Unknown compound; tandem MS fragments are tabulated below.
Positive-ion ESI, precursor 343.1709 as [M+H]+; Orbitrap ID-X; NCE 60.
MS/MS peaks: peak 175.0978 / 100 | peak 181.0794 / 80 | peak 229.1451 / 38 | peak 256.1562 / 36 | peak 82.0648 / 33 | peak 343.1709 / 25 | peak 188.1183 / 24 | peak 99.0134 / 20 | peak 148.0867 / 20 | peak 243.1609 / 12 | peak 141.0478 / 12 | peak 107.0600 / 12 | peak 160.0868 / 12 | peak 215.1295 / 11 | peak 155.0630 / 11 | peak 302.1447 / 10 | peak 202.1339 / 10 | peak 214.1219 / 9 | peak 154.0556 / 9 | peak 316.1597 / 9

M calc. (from [M+H]+): 343.1709 - 1.0073 = 342.1636 Da
For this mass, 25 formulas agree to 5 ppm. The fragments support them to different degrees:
C14H23FN6OS -0.5 ppm, 92%
C17H22N6S +2.8 ppm, 98%
C15H24FN4O2P +4.5 ppm, 93%
Fragment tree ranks C17H22N6S first (+2.8 ppm, RDBE 10).
Working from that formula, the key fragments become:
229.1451 C13H17N4+, loss of C4H6N2S
188.1183 C11H14N3+, loss of C6H9N3S
181.0794 C9H13N2S+, loss of C8H10N4
175.0978 C9H11N4+, loss of C8H12N2S
82.0648 C5H8N+, loss of C12H15N5S
Annotation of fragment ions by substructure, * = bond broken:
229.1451 *C1CCN(c2cc(C)nc3cc(C)nn23)CC1
181.0794 *CCC(CC*)c1nnc(CC)s1
82.0648 *C1CCN(*)CC1
Hence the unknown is CCc1nnc(C2CCN(c3cc(C)nc4cc(C)nn34)CC2)s1, corresponding to C17H22N6S.
